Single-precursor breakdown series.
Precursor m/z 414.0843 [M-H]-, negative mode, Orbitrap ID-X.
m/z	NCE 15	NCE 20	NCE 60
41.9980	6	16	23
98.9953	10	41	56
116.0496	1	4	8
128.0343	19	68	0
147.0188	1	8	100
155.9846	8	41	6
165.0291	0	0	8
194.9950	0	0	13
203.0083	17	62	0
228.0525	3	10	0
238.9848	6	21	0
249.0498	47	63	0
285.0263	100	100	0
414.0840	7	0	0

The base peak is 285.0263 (C11H10ClN2O5-) when the collision energy is low and 147.0188 (C7H3N2O2-) when it is high.
Note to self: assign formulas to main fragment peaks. 285.0263 C11H10ClN2O5-; 249.0498 C11H9N2O5-; 238.9848 C9H4ClN2O4-; 203.0083 C9H3N2O4-; 194.9950 C8H4ClN2O2-; 155.9846 C6H3ClNO2-; 147.0188 C7H3N2O2-; 128.0343 C5H6NO3-. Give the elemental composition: C20H18ClN3O5. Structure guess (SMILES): CCOC(=O)C(Cc1c[nH]c2ccccc12)NC(=O)c1ccc([N+](=O)[O-])cc1Cl.
